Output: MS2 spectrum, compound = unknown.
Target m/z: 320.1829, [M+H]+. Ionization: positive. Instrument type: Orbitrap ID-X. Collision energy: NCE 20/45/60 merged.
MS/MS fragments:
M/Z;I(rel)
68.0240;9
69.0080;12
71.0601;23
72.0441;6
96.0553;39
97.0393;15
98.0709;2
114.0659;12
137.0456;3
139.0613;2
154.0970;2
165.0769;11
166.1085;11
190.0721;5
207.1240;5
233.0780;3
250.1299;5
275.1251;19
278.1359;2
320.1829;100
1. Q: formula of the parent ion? C14H22N7O2+
2. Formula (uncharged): C14H21N7O2
3. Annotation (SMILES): c1(N(C)C)nc(NCC)nc(Oc2ccc(OCCC)nn2)n1
4. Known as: 4-N-ethyl-2-N,2-N-dimethyl-6-(6-propoxypyridazin-3-yl)oxy-1,3,5-triazine-2,4-diamine
